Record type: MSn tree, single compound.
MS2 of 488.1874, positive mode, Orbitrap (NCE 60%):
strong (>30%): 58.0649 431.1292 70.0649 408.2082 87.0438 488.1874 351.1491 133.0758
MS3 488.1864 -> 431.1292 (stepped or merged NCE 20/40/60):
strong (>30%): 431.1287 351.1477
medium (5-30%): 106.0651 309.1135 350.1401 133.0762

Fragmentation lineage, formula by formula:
C25H26N7O2S+ -(C3H7N)-> C22H19N6O2S+
- Selected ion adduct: [M+H]+
- So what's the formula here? C25H25N7O2S
- Translate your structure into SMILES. CN1CCN(c2ccc3nc(-c4ccc5nc(-c6ccc(S(N)(=O)=O)cc6)[nH]c5c4)[nH]c3c2)CC1
